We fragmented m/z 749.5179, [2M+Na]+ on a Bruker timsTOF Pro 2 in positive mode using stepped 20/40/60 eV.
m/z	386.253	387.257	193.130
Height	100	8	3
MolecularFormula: C19H33N5O2
Which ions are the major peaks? 386.253 C19H33N5NaO2+
